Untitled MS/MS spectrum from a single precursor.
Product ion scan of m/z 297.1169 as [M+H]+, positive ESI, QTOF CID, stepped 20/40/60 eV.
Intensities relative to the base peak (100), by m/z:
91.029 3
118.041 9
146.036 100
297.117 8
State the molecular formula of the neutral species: C13H14F2N4O2
Identify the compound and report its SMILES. O=C(NC1CCCC(F)(F)C1O)c1cnn2cccnc12
